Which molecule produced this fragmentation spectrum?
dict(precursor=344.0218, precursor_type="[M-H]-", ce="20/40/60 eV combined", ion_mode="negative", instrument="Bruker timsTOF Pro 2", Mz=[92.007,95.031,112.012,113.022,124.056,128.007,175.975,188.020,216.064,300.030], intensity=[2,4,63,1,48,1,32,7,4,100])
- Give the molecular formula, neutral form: C14H10F3NO4S
- Give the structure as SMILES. c1(N(C)S(=O)(=O)c2cc(C(=O)O)c(F)cc2F)ccc(F)cc1
